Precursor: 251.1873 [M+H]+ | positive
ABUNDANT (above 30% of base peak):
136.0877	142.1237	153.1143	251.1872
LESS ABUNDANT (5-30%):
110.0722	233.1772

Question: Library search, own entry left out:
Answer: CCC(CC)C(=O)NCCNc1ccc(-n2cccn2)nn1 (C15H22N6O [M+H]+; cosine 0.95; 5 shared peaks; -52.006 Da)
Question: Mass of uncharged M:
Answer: 250.1794
Question: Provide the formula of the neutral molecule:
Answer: C13H22N4O
Question: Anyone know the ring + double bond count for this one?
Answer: 5
Question: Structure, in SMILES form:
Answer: CCC(CC)C(=O)NCCNc1ccc(C)nn1
Question: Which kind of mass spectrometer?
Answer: Bruker timsTOF Pro 2
Question: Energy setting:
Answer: 20 eV
Question: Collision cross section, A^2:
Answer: 162.7
